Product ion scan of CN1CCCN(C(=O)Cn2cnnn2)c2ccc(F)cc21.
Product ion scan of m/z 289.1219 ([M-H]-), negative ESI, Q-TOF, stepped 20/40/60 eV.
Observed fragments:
intense [>30%]:
135.0367	179.0990
moderate [5-30%]:
149.0517	163.0317
faint [<5%]:
136.0553	246.1038
Ion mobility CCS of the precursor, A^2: 167.1
